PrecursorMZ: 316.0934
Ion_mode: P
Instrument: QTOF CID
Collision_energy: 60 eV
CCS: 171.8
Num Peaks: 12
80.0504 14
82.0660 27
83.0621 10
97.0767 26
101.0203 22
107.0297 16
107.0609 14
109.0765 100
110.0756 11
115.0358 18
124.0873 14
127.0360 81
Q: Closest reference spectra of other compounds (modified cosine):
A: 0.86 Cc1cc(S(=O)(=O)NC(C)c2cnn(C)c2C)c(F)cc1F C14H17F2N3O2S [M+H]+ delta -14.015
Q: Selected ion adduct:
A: [M+H]+
Q: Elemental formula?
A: C13H15F2N3O2S
Q: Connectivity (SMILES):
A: Cc1cc(F)c(S(=O)(=O)NCc2cnn(C)c2C)cc1F
